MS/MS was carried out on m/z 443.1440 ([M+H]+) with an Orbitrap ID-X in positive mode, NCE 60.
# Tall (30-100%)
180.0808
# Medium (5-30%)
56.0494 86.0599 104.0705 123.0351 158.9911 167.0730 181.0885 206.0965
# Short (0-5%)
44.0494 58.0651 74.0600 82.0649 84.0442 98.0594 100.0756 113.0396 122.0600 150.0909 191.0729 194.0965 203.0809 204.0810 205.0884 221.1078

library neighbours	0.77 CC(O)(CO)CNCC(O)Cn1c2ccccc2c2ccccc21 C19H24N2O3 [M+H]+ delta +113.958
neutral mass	442.1363
formula	C23H23FN2O4S
precursor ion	C23H24FN2O4S+
fragments	206.0965 C15H12N+, 180.0808 C13H10N+, 158.9911 C6H4FO2S+, 104.0705 C4H10NO2+, 100.0756 C5H10NO+, 86.0599 C4H8NO+, 82.0649 C5H8N+, 56.0494 C3H6N+
smiles	O=S(=O)(c1ccc(F)cc1)N(CCO)CC(O)Cn1c2ccccc2c2ccccc21
